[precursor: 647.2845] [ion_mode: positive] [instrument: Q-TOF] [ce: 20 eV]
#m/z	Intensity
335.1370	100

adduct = [2M+Na]+
formula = C18H20N2O3
fragments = 335.1370 C18H20N2NaO3+
